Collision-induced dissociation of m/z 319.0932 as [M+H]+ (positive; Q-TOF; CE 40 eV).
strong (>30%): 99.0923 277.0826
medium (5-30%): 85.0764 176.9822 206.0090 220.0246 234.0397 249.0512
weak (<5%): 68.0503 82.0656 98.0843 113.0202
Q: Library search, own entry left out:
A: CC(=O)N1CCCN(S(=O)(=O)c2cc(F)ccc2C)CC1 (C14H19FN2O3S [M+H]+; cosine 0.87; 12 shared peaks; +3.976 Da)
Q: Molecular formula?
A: C13H16F2N2O3S
Q: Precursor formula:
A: C13H17F2N2O3S+
Q: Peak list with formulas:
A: 277.0826 C11H15F2N2O2S+, 176.9822 C6H3F2O2S+, 99.0923 C5H11N2+
Q: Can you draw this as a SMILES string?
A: CC(=O)N1CCCN(S(=O)(=O)c2cc(F)cc(F)c2)CC1
